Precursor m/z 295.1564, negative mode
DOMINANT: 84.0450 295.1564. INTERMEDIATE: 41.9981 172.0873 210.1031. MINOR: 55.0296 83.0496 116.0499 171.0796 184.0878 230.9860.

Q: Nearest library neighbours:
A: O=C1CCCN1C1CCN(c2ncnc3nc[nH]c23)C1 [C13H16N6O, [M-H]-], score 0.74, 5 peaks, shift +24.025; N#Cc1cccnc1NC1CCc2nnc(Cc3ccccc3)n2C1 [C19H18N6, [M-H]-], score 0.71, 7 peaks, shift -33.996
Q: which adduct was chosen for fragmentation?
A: [M-H]-
Q: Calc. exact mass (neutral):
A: 296.1637
Q: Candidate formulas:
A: C17H20N4O (-0.1 ppm), C9H22ClFN8 (-1.1 ppm), C14H21FN4O2 (-4.0 ppm), C16H24O5 (+4.4 ppm); 9 CHNOPSFCl formulas within 5 ppm
Q: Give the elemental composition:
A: C17H20N4O
Q: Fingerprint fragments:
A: 41.9981 = cyanate
Q: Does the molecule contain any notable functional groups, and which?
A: amide; benzene ring
Q: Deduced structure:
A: O=C(NC1CCc2nnc(Cc3ccccc3)n2C1)C1CC1
Q: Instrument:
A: Orbitrap ID-X
Q: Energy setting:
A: merged NCE 20/45/60
